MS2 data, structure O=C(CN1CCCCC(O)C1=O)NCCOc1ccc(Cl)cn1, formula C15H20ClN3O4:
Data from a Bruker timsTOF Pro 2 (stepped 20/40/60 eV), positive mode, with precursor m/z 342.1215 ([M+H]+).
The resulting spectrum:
[213.124,100] "C10H17N2O3+" / [114.092,37] "C6H12NO+" / [142.087,22] "C7H12NO2+" / [85.066,6] "C5H9O+" / [96.081,5] "C6H10N+" / [170.082,5] "C8H12NO3+" / [167.119,4] "C9H15N2O+" / [70.066,3] "C4H8N+"
Ion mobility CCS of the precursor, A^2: 170.2
